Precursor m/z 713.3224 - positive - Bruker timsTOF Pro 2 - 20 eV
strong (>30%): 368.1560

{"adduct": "[2M+Na]+", "formula": "C16H22F3N3O2"}
